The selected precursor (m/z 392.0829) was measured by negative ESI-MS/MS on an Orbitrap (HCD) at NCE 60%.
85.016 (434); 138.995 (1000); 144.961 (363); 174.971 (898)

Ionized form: [M-H]-
Uncharged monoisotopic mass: 393.0898
Which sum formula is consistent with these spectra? C20H21Cl2NO3
Which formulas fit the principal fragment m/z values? 174.971 C7H5Cl2O-; 138.995 C7H4ClO-; 85.016 C3H3NO2-
Ring/double-bond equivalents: 10
SMILES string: O=C(NCC1(c2ccccc2)CCOCC1)C(O)c1cc(Cl)cc(Cl)c1
